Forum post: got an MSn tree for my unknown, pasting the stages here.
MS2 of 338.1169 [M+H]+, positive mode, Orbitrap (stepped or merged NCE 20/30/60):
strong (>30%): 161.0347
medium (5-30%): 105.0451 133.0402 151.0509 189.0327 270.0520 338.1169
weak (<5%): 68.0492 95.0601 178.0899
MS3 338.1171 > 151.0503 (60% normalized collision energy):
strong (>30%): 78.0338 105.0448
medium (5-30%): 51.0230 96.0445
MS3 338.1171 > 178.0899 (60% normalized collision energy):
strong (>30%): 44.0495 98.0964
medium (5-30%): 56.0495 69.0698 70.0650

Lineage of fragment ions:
C15H20N3O4S+ -(C8H4N2O2)-> C7H16NO2S+
1. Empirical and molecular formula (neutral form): C15H19N3O4S
2. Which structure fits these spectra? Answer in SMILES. CS(=O)(=O)C1CCCN(C(=O)c2ccc3[nH]c(=O)[nH]c3c2)CC1
